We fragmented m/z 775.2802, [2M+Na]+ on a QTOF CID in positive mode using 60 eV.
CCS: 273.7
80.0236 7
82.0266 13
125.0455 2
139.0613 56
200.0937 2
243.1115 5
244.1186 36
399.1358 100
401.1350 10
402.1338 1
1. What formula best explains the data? C19H24N2O4S
2. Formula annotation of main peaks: 82.0266 C2H5NNaO+
3. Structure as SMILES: Cc1ccc(S(=O)(=O)N(CCC(=O)NCC(C)O)c2ccccc2)cc1
4. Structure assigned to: N-(2-hydroxypropyl)-3-(N-phenyl-4-methylbenzenesulfonamido)propanamide
